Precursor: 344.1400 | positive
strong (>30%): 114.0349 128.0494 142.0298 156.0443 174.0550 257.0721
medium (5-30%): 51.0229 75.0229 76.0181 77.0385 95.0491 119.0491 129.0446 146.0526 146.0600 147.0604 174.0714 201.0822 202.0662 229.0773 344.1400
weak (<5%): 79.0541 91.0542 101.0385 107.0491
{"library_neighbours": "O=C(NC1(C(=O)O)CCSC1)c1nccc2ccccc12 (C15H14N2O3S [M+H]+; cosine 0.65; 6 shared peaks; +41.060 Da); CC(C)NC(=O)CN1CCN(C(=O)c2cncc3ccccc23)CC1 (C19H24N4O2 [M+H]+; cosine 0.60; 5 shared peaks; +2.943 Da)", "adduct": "[M+H]+", "candidate_formulas": "C18H18FN3O3 (-1.4 ppm), C13H18F5N3O2 (+2.3 ppm), C12H23ClFN3O5 (+4.9 ppm); 32 CHNOPSFCl formulas within 5 ppm", "formula": "C18H18FN3O3", "name": "5-fluoro-N-[4-methyl-3-(morpholine-4-carbonyl)phenyl]pyridine-2-carboxamide", "smiles": "Cc1ccc(NC(=O)c2ccc(F)cn2)cc1C(=O)N1CCOCC1", "instrument": "Orbitrap ID-X, MSn scans merged into one pseudo-MS2", "collision_energy": "merged NCE 20/30/40/60"}
